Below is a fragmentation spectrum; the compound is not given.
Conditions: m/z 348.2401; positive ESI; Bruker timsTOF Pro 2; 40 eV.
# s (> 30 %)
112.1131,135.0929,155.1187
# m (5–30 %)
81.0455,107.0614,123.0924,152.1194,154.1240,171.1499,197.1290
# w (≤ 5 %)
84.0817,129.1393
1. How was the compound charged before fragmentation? [M+H]+
2. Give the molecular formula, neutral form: C18H29N5O2
3. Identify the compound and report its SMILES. CC(=O)N1CCC(CCNC(=O)N2CCCCC2c2cn[nH]c2)CC1
